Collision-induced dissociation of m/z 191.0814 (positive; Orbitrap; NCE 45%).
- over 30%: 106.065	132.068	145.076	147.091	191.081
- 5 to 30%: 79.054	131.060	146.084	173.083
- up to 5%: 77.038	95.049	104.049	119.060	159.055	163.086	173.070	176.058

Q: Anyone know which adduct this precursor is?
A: [M+H]+
Q: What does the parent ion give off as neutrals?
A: CH3 (a methyl radical) to 176.058; H2O (water) to 173.070; CO2 (carbon dioxide) to 147.091; CH2O2 (formic acid (or H2O + CO)) to 145.076
Q: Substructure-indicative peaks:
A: 77.038 = phenyl
Q: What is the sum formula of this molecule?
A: C10H10N2O2
Q: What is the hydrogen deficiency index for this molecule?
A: 7
Q: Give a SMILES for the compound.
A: Cc1nc2cc(C(=O)O)ccc2n1C
